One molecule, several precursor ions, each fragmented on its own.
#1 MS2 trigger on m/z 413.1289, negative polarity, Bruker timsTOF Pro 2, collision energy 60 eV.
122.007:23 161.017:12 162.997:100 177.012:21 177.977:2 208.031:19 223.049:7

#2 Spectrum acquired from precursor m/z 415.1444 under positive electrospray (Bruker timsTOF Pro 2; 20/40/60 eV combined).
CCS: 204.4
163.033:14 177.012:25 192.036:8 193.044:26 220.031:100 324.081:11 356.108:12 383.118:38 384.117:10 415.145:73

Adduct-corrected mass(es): 414.1362 from 413.1289 as [M-H]-; 414.1371 from 415.1444 as [M+H]+.
Question: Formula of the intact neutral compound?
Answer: C20H22N4O4S
Question: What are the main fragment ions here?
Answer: from the [M-H]- precursor, 208.031 C9H8N2O2S-; 177.012 C8H5N2OS-; 161.017 C8H5N2S-
Question: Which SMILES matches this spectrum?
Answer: CNC(=O)C(NC(=O)c1sc2nc(COC)nc(OC)c2c1C)c1ccccc1
